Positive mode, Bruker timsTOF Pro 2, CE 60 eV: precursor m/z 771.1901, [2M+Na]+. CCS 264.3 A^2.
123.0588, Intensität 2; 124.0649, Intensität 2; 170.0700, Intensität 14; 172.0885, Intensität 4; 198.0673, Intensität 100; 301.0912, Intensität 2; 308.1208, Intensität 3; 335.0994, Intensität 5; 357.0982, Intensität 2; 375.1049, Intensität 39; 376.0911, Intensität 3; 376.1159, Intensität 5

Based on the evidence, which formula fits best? C18H13F3N4O2
Top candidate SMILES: O=C(Nc1ccc(OC(F)F)c(F)c1)c1cccc(Nc2ncccn2)c1
